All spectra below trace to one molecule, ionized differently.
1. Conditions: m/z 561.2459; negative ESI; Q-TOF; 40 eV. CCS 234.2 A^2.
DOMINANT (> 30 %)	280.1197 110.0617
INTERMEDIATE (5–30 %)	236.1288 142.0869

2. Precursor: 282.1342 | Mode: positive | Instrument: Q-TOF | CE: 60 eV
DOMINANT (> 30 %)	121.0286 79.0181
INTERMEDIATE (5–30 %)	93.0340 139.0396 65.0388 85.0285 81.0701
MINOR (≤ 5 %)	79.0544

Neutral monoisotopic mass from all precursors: 281.1266 from 561.2459 as [2M-H]-, 281.1269 from 282.1342 as [M+H]+.
Predicted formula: C14H19NO5
Key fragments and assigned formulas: from the [M+H]+ precursor, 139.0396 C7H7O3+, 121.0286 C7H5O2+, 93.0340 C6H5O+, 79.0181 C5H3O+, 65.0388 C5H5+
Structure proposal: Cc1oc(CNC(=O)CCC2CCCO2)cc1C(=O)O
